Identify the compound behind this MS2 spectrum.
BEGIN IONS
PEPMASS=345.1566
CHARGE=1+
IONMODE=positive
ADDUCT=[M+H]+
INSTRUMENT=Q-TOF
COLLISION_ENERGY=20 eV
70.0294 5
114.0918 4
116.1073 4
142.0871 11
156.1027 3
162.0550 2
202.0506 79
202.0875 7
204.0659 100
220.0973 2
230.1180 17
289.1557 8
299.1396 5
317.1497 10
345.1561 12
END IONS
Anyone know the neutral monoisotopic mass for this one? 344.1485. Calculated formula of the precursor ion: C17H21N4O4+. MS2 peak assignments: 142.0871 C7H12NO2+, 116.1073 C6H14NO+, 114.0918 C6H12NO+, 70.0294 C3H4NO+. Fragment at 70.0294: C3H4NO+. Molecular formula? C17H20N4O4. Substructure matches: amide, benzene ring, morpholine. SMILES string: C(=O)(c1cn(-c2ccc3c(c2)OCCO3)nn1)N1CCOC(CC)C1.
